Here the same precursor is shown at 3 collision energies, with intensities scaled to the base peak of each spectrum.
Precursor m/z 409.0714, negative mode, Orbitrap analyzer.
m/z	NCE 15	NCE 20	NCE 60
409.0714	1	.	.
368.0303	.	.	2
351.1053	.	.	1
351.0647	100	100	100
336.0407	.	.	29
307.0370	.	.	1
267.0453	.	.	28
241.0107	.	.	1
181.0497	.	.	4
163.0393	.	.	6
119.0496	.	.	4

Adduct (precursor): [M-H]-. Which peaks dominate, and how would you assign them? 351.0647 C18H11F4O3-, 336.0407 C20H7F3O2-. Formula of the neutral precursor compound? C20H14F4O5. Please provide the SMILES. CCc1cc2c(=O)c(-c3ccc(F)cc3)c(C(F)(F)F)oc2cc1OCC(=O)O.
